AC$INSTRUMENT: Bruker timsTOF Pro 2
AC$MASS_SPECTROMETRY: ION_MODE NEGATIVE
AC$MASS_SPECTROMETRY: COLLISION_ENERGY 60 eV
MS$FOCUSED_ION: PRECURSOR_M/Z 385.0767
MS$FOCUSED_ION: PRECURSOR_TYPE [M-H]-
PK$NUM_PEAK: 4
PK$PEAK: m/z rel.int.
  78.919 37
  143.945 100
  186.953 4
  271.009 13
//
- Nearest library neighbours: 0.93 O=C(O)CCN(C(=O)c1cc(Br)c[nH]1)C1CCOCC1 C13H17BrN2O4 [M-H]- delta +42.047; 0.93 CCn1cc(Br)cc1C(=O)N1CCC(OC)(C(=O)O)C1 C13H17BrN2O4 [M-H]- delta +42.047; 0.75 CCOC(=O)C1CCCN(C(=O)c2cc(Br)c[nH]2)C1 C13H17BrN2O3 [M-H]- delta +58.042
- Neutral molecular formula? C16H23BrN2O4
- Informative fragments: 78.919 = bromide
- Give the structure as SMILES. CC(C)n1cc(Br)cc1C(=O)N(CCC(=O)O)CC1CCCO1
